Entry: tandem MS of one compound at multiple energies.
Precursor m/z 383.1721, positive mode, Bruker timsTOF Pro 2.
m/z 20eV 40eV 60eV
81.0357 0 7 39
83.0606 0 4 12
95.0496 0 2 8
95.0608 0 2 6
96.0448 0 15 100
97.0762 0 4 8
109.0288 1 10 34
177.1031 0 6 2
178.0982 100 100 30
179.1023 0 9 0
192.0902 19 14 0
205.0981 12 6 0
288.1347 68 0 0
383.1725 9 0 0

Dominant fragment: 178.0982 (C9H12N3O+) at low energy, 96.0448 (C5H6NO+) at high energy.
Adduct: [M+H]+
Fragments: 288.1347 C15H18N3O3+, 205.0981 C11H13N2O2+, 192.0902 C10H12N2O2+, 178.0982 C9H12N3O+, 109.0288 C6H5O2+, 96.0448 C5H6NO+, 83.0606 C4H7N2+
Formula: C20H22N4O4
Smiles: Cc1cc(CN2CCN(C(=O)c3ccc(Cn4ccccc4=O)o3)CC2)on1
